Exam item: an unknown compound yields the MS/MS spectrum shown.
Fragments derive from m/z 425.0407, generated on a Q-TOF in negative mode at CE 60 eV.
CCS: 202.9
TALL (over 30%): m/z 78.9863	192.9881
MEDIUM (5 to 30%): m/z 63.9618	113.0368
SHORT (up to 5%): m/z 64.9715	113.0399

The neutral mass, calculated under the [M-H]- assumption, is 425.0407 + 1.0073 = 426.0480 Da.
Of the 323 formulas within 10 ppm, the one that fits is C18H19ClN2O4S2 (+1.2 ppm, RDBE 10).
Fragment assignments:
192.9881 C10H6ClS-, loss of C8H12N2O4S
113.0368 C4H5N2O2-, loss of C14H13ClO2S2
78.9863 CH3O2S-, loss of C17H15ClN2O2S
64.9715 HO2S-, loss of C18H17ClN2O2S
63.9618 O2S-, loss of C18H18ClN2O2S
Substructure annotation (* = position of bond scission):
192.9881 *c1ccc(-c2ccc(Cl)cc2)s1
113.0368 *NC(=O)CCNC(*)=O
Structure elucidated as c1(C(=O)NCCC(=O)NC2CCS(=O)(=O)C2)ccc(-c2ccc(Cl)cc2)s1; its formula is C18H19ClN2O4S2.
Stereo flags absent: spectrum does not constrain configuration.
